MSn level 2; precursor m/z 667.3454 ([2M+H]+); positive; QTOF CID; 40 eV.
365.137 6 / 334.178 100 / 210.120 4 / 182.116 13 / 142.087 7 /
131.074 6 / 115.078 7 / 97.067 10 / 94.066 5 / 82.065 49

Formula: C17H23N3O4
Fragments: 334.178 C17H24N3O4+; 97.067 C6H9O+
Groups: alcohol; benzene ring
Smiles: CC(Oc1ccc(CO)cc1)c1cn(CC2(O)CCCOC2)nn1
Name: 3-[(4-{1-[4-(hydroxymethyl)phenoxy]ethyl}-1H-1,2,3-triazol-1-yl)methyl]oxan-3-ol
